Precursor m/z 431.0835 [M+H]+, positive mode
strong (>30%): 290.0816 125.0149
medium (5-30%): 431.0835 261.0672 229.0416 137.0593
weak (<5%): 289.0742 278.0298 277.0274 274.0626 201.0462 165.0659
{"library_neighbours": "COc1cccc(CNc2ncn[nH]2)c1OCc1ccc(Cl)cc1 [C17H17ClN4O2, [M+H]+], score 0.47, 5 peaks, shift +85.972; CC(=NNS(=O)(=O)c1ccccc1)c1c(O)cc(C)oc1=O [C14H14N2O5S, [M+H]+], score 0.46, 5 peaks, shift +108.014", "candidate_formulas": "C13H19N8O3PS2 (+0.7 ppm), C20H16F5O3P (+1.2 ppm), C21H19ClN2O4S (+1.9 ppm); 163 CHNOPSFCl formulas within 5 ppm", "formula": "C21H19ClN2O4S", "precursor_ion": "C21H20ClN2O4S+", "fragments": "229.0416 C14H10ClO+, 137.0593 C8H9O2+, 125.0149 C7H6Cl+", "groups": "methoxy, sulfonamide, benzene ring, aryl chloride", "smiles": "c1ccc(COc2c(C=NNS(=O)(=O)c3ccccc3)cccc2OC)cc1Cl", "instrument": "Orbitrap ID-X", "collision_energy": "NCE 20%"}
